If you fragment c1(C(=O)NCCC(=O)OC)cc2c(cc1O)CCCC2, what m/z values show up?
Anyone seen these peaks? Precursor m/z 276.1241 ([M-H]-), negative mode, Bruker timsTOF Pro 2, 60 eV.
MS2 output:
145.0662 | 100% "C10H9O-"; 172.0769 | 53% "C11H10NO-"; 119.0509 | 43% "C8H7O-"; 144.0458 | 42% "C9H6NO-"; 147.0822 | 26% "C10H11O-"; 170.0608 | 14% "C11H8NO-"; 168.0446 | 8%; 143.0491 | 4% "C10H7O-"; 116.0506 | 3% "C8H6N-"; 156.0477 | 2% "C10H6NO-"
CCS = 171.1
